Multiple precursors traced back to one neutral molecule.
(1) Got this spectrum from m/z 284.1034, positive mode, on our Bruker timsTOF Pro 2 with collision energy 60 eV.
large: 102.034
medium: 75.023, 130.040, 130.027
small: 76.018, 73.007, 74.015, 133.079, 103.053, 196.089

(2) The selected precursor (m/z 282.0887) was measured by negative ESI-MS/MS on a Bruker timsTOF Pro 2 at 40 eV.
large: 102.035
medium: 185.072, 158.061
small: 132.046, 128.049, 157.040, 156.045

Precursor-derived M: 283.0961 from 284.1034 as [M+H]+, 283.0960 from 282.0887 as [M-H]-.
1. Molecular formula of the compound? C15H13N3O3
2. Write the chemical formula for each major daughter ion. from the [M+H]+ precursor, 130.027 C8H4NO+, 102.034 C7H4N+, 76.018 C5H2N+, 75.023 C6H3+
3. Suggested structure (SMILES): N#Cc1ccc(C(=O)N(C2CC2)C2CC(=O)NC2=O)cc1
4. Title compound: 4-cyano-N-cyclopropyl-N-(2,5-dioxopyrrolidin-3-yl)benzamide
